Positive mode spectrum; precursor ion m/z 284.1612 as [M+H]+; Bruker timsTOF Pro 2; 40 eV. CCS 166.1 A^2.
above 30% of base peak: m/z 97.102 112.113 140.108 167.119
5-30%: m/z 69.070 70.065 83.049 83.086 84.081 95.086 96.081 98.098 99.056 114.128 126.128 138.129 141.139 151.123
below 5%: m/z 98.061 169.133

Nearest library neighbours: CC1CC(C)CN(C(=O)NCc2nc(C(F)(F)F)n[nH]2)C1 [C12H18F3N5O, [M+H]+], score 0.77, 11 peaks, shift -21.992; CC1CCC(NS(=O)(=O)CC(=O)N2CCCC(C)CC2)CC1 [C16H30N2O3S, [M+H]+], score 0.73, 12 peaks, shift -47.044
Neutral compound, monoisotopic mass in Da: 283.1532
Which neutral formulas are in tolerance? C13H27ClFNS (+0.9 ppm), C14H17N7 (-2.2 ppm), C13H21N3O4 (+2.5 ppm), C13H22ClN5 (-8.7 ppm), C10H25N3O4S (-9.4 ppm); 17 CHNOPSFCl formulas within 10 ppm
Neutral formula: C13H21N3O4
Product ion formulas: 140.108 C8H14NO+, 126.128 C8H16N+, 112.113 C7H14N+, 98.098 C6H12N+, 97.102 C7H13+
What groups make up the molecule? amide, methoxy, piperidine
Deduced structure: COCc1nn(CC(=O)N2CC(C)CC(C)C2)c(=O)o1
